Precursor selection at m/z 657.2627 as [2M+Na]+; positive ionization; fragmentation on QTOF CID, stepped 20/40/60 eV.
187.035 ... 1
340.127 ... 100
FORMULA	C16H19N3O4
FRAGMENTS	340.127 C16H19N3NaO4+
